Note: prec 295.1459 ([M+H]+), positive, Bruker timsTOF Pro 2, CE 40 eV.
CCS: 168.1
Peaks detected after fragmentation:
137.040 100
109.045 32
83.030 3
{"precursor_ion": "C15H20FN2O3+", "fragments": "137.040 C8H6FO+; 109.045 C7H6F+", "diagnostic_ions": "109.045 = fluorobenzyl", "formula": "C15H19FN2O3", "smiles": "Cc1cc(C(=O)N2CCCN(CC(=O)O)CC2)ccc1F"}
